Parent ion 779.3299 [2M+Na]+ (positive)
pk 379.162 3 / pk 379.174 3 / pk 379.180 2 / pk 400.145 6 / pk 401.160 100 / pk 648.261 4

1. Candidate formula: C21H22N4O3
2. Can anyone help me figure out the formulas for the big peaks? 401.160 C21H22N4NaO3+
3. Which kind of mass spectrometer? Bruker timsTOF Pro 2
4. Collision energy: 40 eV
5. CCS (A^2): 273.5
